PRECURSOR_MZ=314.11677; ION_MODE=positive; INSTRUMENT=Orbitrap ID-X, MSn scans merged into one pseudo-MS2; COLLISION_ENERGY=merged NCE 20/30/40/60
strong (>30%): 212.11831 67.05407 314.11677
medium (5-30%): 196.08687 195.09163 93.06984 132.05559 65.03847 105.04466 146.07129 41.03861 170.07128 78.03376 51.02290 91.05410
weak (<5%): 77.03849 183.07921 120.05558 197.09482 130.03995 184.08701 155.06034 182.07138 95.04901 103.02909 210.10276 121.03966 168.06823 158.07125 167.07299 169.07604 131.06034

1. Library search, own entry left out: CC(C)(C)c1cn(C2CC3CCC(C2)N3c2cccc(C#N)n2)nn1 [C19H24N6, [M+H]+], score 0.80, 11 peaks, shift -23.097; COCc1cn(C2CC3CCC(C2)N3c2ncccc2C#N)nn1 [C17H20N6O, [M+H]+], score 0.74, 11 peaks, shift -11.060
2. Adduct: [M+H]+
3. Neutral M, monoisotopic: 313.1094
4. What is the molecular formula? C16H16ClN5
5. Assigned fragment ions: 212.11831 C13H14N3+; 196.08687 C12H10N3+; 67.05407 C5H7+
6. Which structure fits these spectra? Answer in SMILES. N#Cc1ncccc1N1C2CCC1CC(n1cc(Cl)cn1)C2
